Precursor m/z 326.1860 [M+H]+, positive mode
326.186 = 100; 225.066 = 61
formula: C19H23N3O2
fragments: 225.066 C13H9N2O2+
smiles: CCCN(CCC)C(=O)c1ccc(NC(=O)c2ccncc2)cc1
instrument: Orbitrap ID-X
collision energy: NCE 20%
